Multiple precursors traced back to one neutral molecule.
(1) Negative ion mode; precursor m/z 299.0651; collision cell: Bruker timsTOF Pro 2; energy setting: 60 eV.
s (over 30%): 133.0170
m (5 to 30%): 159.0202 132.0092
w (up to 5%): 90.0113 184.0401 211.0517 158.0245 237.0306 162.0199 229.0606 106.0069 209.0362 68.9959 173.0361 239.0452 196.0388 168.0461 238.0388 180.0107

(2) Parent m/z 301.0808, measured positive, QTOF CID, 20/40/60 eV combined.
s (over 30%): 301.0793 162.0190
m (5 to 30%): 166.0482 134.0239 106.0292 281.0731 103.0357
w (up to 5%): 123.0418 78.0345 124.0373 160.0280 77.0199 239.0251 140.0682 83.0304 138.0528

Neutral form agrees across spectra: 300.0724 from 299.0651 as [M-H]-; 300.0735 from 301.0808 as [M+H]+.
1. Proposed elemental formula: C13H11F3N2O3
2. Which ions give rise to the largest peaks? from the [M-H]- precursor, 159.0202 C8H3N2O2-; 133.0170 C7H3NO2-; 132.0092 C7H2NO2-
3. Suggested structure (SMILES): O=C(c1ccc2oc(=O)[nH]c2c1)N1CCCC1C(F)(F)F
